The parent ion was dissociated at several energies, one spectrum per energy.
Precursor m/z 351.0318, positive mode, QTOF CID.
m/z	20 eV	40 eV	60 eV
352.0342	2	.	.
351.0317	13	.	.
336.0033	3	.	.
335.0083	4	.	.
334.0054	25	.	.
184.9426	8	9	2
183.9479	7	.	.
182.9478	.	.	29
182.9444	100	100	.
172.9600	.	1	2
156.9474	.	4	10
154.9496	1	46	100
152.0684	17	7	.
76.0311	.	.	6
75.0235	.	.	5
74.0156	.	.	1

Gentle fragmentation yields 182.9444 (C7H4BrO+) as the main ion, while stronger fragmentation makes 154.9496 (C6H4Br+) the main ion.
Question: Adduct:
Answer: [M+H]+
Question: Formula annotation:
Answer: C13H14BrF3N2O
Question: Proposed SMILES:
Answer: NC1CCC(C(F)(F)F)N(C(=O)c2cccc(Br)c2)C1
